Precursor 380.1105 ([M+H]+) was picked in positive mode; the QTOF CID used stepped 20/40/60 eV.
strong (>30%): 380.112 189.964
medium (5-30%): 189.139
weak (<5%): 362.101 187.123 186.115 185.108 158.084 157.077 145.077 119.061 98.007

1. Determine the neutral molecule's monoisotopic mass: 379.1024
2. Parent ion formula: C17H22N3O3S2+
3. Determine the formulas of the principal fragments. 362.101 C17H20N3O2S2+; 189.964 C5H4NO3S2+; 189.139 C12H17N2+; 158.084 C10H10N2+; 98.007 C4H4NS+
4. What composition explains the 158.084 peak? C10H10N2+
5. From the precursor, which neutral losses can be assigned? H2O (water) to 362.101
6. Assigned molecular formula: C17H21N3O3S2
7. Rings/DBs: 9
8. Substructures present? amide, aniline nitrogen, sulfonamide, benzene ring, thiophene
9. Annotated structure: c1ccc(NC(=O)c2csc(S(N)(=O)=O)c2)c(N2CCCCCC2)c1
10. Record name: N-[2-(azepan-1-yl)phenyl]-5-sulfamoylthiophene-3-carboxamide
